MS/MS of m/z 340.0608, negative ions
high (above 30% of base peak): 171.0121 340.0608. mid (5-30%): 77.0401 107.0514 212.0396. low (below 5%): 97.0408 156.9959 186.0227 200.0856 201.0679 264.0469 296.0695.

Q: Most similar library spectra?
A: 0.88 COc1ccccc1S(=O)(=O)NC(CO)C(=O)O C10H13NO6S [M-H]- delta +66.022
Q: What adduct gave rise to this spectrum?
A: [M-H]-
Q: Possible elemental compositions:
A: C13H15N3O6S (-0.2 ppm), C15H12N5O3P (+0.9 ppm), C8H15F4N3O5S (+3.6 ppm), C10H14ClF2N5O4 (-6.3 ppm); 96 CHNOPSFCl formulas within 10 ppm
Q: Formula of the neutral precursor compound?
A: C13H15N3O6S
Q: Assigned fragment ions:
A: 296.0695 C12H14N3O4S-, 212.0396 C9H10NO3S-, 186.0227 C7H8NO3S-, 171.0121 C7H7O3S-, 107.0514 C7H7O-, 97.0408 C4H5N2O-, 77.0401 C6H5-
Q: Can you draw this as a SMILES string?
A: COc1cc(C(=O)O)ccc1S(=O)(=O)NCCc1nc(C)no1
Q: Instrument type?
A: Bruker timsTOF Pro 2
Q: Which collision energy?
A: 20 eV
Q: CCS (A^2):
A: 177.6
